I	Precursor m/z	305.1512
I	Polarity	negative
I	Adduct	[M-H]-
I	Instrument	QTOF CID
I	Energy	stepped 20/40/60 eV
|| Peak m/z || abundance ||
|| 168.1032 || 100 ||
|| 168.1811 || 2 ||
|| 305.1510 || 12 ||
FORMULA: C16H22N2O4
GROUPS: carboxylic acid, amide, pyrrolidine
SMILES: Cc1noc(C)c1CC(=O)N1C(C(=O)O)CC2CCCCC21
NAME: 1-[2-(3,5-dimethyl-1,2-oxazol-4-yl)acetyl]-octahydro-1H-indole-2-carboxylic acid
